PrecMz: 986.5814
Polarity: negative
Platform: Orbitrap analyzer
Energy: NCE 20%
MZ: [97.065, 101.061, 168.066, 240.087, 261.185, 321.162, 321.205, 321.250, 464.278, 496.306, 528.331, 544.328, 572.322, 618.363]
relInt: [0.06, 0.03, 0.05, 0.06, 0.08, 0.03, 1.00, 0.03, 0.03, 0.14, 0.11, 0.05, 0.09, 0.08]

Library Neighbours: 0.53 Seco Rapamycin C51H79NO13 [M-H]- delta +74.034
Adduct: [M+HCOO]-
Formula: C53H83NO13
Name: Seco Rapamycin ethyl ester
Smiles: CCOC(=O)C1CCCCN1C(=O)C(=O)C1(O)OC(CC(OC)C(C)=CC=CC=CC(C)CC(C)C(=O)C(OC)C(O)C(C)=CC(C)C(=O)C=CC(C)CC2CCC(O)C(OC)C2)CCC1C
